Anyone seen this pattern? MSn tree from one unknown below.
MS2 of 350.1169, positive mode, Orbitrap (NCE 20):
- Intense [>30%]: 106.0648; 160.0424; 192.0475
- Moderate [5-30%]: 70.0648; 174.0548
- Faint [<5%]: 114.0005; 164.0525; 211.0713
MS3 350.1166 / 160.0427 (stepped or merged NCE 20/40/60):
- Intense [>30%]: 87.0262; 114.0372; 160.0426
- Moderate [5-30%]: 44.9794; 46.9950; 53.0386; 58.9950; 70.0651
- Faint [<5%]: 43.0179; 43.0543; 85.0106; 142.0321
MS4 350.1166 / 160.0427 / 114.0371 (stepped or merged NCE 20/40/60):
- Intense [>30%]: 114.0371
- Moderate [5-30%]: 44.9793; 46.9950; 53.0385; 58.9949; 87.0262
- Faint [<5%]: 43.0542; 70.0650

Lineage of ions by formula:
C16H20N3O4S+, minus C10H10N2O2 gives C6H10NO2S+, minus CH2O2 gives C5H8NS+
{"adduct": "[M+H]+", "formula": "C16H19N3O4S", "class": "Organoheterocyclic compounds > Lactams > Beta lactams", "np_class": "Amino acids and Peptides / β-lactams / Penicillins", "name": "Ampicillin", "smiles": "CC1(C)SC2C(NC(=O)C(N)c3ccccc3)C(=O)N2C1C(=O)O"}
